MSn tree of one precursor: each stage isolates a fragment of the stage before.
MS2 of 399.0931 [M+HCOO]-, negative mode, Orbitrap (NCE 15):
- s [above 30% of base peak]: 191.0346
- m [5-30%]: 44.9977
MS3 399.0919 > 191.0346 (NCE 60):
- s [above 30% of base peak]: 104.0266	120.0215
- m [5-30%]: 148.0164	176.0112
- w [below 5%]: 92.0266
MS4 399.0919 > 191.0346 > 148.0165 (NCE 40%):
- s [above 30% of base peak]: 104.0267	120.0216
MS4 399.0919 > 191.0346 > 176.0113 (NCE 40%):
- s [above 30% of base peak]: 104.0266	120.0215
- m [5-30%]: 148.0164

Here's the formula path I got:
C17H19O11- -(C7H12O7)-> C10H7O4- -(C2H3O)-> C8H4O3-
C17H19O11- -(C7H12O7)-> C10H7O4- -(CH3)-> C9H4O4-
1. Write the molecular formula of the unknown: C16H18O9
2. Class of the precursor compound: Phenylpropanoids and polyketides > Coumarins and derivatives > Coumarin glycosides
3. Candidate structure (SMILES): c1(OC)cc2ccc(=O)oc2cc1OC1OC(CO)C(O)C(O)C1O
4. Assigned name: Scopolin
5. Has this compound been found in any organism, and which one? Murraya paniculata, Artemisia iwayomogi and others
